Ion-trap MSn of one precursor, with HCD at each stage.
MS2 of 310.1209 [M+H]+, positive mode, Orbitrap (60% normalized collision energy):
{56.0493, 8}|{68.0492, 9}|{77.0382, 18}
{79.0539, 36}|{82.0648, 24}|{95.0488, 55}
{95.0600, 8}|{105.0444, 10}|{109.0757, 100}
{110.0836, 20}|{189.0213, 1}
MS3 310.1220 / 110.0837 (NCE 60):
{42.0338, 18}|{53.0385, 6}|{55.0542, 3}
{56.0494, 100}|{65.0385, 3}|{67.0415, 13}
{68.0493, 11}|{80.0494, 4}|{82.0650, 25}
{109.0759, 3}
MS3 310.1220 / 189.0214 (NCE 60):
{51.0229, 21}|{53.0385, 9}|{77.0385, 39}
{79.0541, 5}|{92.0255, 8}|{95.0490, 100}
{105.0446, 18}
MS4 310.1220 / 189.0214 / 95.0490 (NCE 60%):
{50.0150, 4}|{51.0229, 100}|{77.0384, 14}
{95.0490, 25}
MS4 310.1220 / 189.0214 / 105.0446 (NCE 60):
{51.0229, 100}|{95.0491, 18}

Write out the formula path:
C14H20N3O3S+, minus C8H10NO3S gives C6H10N2+
Q: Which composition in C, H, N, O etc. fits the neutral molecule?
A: C14H19N3O3S
Q: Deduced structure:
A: COc1ccccc1S(=O)(=O)N(C)Cc1cnn(C)c1C
